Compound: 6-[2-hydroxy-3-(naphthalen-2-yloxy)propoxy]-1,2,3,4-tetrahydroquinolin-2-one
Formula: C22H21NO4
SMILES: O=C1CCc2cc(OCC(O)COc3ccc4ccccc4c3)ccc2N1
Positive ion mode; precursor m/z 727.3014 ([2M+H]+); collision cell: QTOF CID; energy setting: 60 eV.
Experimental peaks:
mz        I
145.065   230
155.086   171
157.065   203
162.056   297
164.072   242
174.092   261
176.071   282
183.081   895
202.087   930
220.097   241
364.155   999
Collision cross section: 272.7
